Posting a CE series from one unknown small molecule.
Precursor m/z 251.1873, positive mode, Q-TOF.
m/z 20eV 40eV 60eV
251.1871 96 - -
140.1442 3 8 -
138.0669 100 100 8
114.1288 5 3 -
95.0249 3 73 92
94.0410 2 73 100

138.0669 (C6H8N3O+) is most intense at low collision energy but is overtaken by 94.0410 (C4H4N3+) at high collision energy.
Ion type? [M+H]+. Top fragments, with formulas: 138.0669 C6H8N3O+, 95.0249 C4H3N2O+, 94.0410 C4H4N3+. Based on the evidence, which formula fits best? C13H22N4O. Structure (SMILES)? C1C(C)CN(CCNC(=O)c2cc[nH]n2)CC1C.
